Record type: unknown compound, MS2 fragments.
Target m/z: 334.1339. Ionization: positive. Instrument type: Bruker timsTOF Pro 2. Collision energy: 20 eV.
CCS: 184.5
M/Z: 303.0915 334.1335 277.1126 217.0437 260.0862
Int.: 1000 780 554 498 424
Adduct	[M+H]+
Formula	C15H19N5O2S
Groups	amide, urea, thioether, benzene ring, imidazole
Smiles	CNC(=O)NCCNC(=O)c1cccc(-n2ccnc2SC)c1
